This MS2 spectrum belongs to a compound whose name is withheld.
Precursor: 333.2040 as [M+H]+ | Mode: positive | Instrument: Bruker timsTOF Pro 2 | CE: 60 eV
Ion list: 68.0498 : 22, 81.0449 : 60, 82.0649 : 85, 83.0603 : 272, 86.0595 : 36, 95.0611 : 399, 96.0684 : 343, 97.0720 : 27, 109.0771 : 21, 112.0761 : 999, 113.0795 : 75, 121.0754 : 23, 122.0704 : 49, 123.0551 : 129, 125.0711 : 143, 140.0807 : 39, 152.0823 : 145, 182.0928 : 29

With [M+H]+ as the ion type, we get M = 333.2040 - 1.0073 = 332.1967.
How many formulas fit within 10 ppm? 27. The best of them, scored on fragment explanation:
C13H25FN6O3 -1.5 ppm, 96%
C16H24N6O2 +2.0 ppm, 96%
C14H29N4O3P -3.0 ppm, 96%
C11H25ClN10 +4.5 ppm, 96%
Explained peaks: C16H24N6O2 ties C11H25ClN10. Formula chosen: C16H24N6O2 (+2.0 ppm, RDBE 8).
Formulas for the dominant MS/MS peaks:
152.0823 C7H10N3O+, loss of C9H15N3O
125.0711 C6H9N2O+, loss of C10H16N4O
123.0551 C6H7N2O+, loss of C10H18N4O
112.0761 C6H10NO+, loss of C10H15N5O
96.0684 C5H8N2+, loss of C11H17N4O2
95.0611 C5H7N2+, loss of C11H18N4O2
83.0603 C4H7N2+, loss of C12H18N4O2
82.0649 C5H8N+, loss of C11H17N5O2
81.0449 C4H5N2+, loss of C12H20N4O2
Substructure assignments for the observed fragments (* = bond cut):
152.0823 *CNC(=O)Cn1ccnc1C
125.0711 *C(=O)Cn1ccnc1C
123.0551 *C(=O)Cn1ccnc1C
112.0761 *CC1OCCN(C)C1*
Answer: C16H24N6O2, Cc1nccn1CC(=O)NCC1OCCN(C)C1c1ccnn1C
